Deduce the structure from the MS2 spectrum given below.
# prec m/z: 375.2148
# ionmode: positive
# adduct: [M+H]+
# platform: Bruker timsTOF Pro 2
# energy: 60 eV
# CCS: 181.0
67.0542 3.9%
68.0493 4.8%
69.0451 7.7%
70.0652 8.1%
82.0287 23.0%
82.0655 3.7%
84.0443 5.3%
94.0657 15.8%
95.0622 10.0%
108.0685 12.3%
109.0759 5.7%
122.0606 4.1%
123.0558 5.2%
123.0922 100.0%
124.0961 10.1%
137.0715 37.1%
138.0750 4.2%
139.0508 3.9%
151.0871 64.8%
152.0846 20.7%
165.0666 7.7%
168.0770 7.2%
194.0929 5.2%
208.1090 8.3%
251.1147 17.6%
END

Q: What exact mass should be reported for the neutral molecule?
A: 374.2066
Q: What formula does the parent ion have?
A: C18H27N6O3+
Q: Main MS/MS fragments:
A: 251.1147 C11H15N4O3+; 151.0871 C8H11N2O+; 137.0715 C7H9N2O+; 123.0922 C7H11N2+; 82.0287 C4H4NO+
Q: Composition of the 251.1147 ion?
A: C11H15N4O3+
Q: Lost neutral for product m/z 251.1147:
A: C7H12N2
Q: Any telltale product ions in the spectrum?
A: 70.0652 = pyrrolinium (proline/pyrrolidine immonium)
Q: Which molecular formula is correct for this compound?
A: C18H26N6O3
Q: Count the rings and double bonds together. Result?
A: 9
Q: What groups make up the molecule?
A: amide; aniline nitrogen; pyrrolidine; pyrazole; pyrimidine
Q: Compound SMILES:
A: Cn1nc(CC)cc1CC(=O)NC1CCN(c2cc(=O)n(C)c(=O)n2C)C1
